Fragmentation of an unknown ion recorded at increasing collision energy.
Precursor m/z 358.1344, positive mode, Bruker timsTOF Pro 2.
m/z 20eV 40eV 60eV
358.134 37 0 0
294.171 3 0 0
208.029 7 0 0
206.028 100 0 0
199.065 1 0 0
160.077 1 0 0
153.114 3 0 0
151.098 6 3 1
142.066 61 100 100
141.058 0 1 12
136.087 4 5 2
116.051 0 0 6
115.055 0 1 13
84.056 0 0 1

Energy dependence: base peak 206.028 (C10H8NO2S+) at low CE -> 142.066 (C10H8N+) at high CE.
{"adduct": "[M+H]+", "fragments": "206.028 C10H8NO2S+, 142.066 C10H8N+, 141.058 C10H7N+", "formula": "C17H19N5O2S", "smiles": "Cc1nc2n(n1)CCCC2NS(=O)(=O)Cc1cccc2cccnc12"}
